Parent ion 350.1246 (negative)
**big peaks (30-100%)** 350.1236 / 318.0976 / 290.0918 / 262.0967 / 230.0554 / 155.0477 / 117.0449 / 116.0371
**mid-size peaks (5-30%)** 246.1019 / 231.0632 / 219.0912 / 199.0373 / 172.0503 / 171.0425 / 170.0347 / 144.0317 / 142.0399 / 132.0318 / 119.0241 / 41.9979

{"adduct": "[M-H]-", "candidate_formulas": "C13H17F4N5O2 (+0.1 ppm), C14H21F3N3O2P (-1.3 ppm), C18H17N5O3 (-3.6 ppm), C9H24F2N5O3PS (+3.8 ppm), C10H18FN7O6 (+4.6 ppm); 34 CHNOPSFCl formulas within 5 ppm", "formula": "C18H17N5O3", "precursor_ion": "C18H16N5O3-", "fragments": "318.0976 C17H12N5O2-; 41.9979 CNO-", "neutral_losses": "CH4O (methanol) to 318.0976", "diagnostic_ions": "41.9979 = cyanate", "groups": "ester, amide, methoxy, benzene ring", "smiles": "COC(=O)C(Cc1ccccc1)NC(=O)c1cccc(-n2cnnn2)c1", "instrument": "Orbitrap ID-X", "collision_energy": "merged NCE 20/30/60"}
